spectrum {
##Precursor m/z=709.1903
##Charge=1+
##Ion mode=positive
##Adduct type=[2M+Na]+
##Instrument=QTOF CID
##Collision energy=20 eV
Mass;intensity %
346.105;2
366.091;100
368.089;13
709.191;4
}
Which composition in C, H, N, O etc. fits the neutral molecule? C16H22ClNO3S. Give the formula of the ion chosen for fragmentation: C32H44Cl2N2NaO6S2+.
